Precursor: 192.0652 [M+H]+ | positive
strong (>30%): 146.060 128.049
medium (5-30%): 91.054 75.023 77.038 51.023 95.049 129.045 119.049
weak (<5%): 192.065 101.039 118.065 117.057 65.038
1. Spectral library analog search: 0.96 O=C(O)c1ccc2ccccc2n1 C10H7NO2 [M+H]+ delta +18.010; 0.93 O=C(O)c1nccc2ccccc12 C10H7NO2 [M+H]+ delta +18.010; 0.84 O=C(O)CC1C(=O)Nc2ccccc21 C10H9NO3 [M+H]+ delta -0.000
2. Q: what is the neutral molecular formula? C10H9NO3
3. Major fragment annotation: 146.060 C9H8NO+; 128.049 C9H6N+; 119.049 C8H7O+; 118.065 C8H8N+; 101.039 C8H5+; 91.054 C7H7+; 77.038 C6H5+; 75.023 C6H3+
4. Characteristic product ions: 91.054 = benzyl/tropylium, 77.038 = phenyl
5. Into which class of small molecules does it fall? Organoheterocyclic compounds > Quinolines and derivatives
6. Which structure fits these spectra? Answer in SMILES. O=C1CC(C(=O)O)c2ccccc2N1
7. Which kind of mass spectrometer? Orbitrap ID-X, MSn scans merged into one pseudo-MS2
8. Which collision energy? stepped or merged NCE 20/30/40/60
